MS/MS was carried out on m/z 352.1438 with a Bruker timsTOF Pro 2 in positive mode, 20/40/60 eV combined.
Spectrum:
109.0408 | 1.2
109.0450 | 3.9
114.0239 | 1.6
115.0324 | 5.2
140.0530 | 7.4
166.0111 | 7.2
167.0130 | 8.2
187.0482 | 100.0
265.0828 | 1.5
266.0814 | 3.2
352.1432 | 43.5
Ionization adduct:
[M+Na]+
What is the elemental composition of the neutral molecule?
C18H20FN3O2
Report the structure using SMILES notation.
Cc1ccn(C)c(=O)c1NC(=O)N1CCc2cccc(F)c2C1C
Proposed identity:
N-(1,4-dimethyl-2-oxo-1,2-dihydropyridin-3-yl)-8-fluoro-1-methyl-1,2,3,4-tetrahydroisoquinoline-2-carboxamide
